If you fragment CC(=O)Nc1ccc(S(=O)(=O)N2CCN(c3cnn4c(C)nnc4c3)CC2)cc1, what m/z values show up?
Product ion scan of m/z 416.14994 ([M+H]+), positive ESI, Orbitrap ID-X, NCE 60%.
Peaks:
++ (5-30%): 84.05553,134.05901,135.06638 [C6H7N4+],148.07426,149.08205,188.09300 [C9H10N5+]. +++ (>30%): 162.07730 [C7H8N5+],163.08514 [C7H9N5+],176.09306 [C8H10N5+],190.10867 [C9H12N5+],217.11978 [C10H13N6+].
